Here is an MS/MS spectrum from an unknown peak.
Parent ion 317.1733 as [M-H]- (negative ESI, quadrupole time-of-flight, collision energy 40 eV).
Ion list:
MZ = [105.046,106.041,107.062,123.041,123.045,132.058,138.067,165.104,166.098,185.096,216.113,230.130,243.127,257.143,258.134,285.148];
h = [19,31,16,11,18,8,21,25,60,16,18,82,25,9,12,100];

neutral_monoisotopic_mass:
318.1804
Q: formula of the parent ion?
C15H21N6O2-
Identify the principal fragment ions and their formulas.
285.148 C14H17N6O-; 230.130 C13H16N3O-; 166.098 C8H12N3O-
Annotation, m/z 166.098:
C8H12N3O-
What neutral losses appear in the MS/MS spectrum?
CH4O (methanol) to 285.148
Assigned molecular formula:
C15H22N6O2
Double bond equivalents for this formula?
8
Notes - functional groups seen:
methoxy, aniline nitrogen, pyrrolidine, pyrimidine
Resolved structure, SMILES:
CCOCc1nc(C)cc(N2CC(OC)C(c3c[nH]nn3)C2)n1
Identity:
rac-2-(ethoxymethyl)-4-[(3R,4R)-3-methoxy-4-(1H-1,2,3-triazol-4-yl)pyrrolidin-1-yl]-6-methylpyrimidine
